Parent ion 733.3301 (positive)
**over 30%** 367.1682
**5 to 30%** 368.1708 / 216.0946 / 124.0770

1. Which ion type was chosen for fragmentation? [2M+H]+
2. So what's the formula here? C19H19FN6O
3. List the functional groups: amide, benzene ring, imidazole, aryl fluoride
4. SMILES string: C1CC(n2cc(C(=O)N3CCc4c(ncn4-c4ccc(F)cc4)C3)nn2)C1
5. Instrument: Bruker timsTOF Pro 2
6. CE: 40 eV
7. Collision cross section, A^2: 257.4
